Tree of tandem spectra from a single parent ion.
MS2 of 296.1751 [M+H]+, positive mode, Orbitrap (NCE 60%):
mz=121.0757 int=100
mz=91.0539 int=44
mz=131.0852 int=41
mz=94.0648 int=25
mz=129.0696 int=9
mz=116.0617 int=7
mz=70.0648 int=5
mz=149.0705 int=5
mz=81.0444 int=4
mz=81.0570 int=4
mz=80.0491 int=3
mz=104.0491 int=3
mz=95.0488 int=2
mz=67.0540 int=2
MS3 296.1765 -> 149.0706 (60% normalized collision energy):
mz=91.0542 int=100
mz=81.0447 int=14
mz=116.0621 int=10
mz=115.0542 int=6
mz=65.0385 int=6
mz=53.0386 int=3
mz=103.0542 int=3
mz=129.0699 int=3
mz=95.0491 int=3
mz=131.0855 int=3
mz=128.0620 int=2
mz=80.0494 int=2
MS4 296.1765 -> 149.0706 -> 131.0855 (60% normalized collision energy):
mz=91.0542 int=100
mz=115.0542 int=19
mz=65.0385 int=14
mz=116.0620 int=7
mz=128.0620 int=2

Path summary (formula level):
C18H22N3O+ -(C10H13N)-> C8H9N2O+
FORMULA: C18H21N3O
SMILES: O=C(C1CCc2[nH]ncc2C1)N1CCCC1c1ccccc1
